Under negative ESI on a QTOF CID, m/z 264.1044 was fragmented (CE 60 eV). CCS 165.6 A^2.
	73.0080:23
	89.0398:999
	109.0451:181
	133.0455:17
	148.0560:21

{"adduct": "[M-H]-", "neutral_mass": "265.1114", "candidate_formulas": "C14H16FNO3 (+1.0 ppm), C11H17F2NO4 (-3.3 ppm), C9H20ClN5S (-4.2 ppm); 16 CHNOPSFCl formulas within 10 ppm", "formula": "C14H16FNO3", "precursor_ion": "C14H15FNO3-", "fragments": "109.0451 C7H6F-, 89.0398 C7H5-", "groups": "carboxylic acid, amide, benzene ring, aryl fluoride", "smiles": "Cc1ccc(C(=O)N(CC(=O)O)CC2CC2)cc1F"}
